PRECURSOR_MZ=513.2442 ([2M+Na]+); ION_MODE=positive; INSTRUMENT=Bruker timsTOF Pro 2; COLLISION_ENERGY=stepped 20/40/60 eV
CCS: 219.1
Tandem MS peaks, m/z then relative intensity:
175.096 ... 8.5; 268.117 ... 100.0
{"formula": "C12H15N5O", "groups": "amide; piperidine", "smiles": "O=C(c1ccc[nH]1)N1CCCCC1c1nc[nH]n1"}
